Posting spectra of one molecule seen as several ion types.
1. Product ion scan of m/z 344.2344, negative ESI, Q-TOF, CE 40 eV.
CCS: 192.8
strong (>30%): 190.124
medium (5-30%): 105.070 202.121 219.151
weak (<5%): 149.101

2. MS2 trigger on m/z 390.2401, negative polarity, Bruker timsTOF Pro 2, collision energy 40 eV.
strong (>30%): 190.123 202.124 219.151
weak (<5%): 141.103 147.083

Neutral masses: 345.2417 from 344.2344 as [M-H]-, 345.2419 from 390.2401 as [M+HCOO]-.
{"formula": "C20H31N3O2", "fragments": "from the [M+HCOO]- precursor, 219.151 C13H19N2O-, 202.124 C13H16NO-, 190.123 C12H16NO-", "smiles": "CCc1ccc(C(C)NC(=O)CCNC(=O)NC2CCCCC2)cc1", "name": "3-[(cyclohexylcarbamoyl)amino]-N-[1-(4-ethylphenyl)ethyl]propanamide"}
